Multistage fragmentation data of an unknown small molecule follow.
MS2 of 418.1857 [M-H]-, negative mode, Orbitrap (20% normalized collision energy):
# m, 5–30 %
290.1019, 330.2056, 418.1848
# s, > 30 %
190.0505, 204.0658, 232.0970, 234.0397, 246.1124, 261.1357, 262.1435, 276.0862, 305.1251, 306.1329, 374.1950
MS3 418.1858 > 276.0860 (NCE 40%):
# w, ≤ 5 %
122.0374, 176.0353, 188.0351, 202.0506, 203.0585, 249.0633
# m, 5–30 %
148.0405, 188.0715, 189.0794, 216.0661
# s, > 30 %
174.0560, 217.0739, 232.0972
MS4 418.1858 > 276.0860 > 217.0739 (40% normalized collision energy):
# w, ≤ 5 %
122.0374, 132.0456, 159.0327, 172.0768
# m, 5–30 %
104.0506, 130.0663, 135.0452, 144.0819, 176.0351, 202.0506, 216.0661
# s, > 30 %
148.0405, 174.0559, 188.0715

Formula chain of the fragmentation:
C22H28NO7- -(C8H14O2)-> C14H14NO5-
formula	C22H29NO7
smiles	CCC(C)C(C(=O)O)N1Cc2c(OCC=C(C)C)c(C)c(OC)c(C(=O)O)c2C1=O
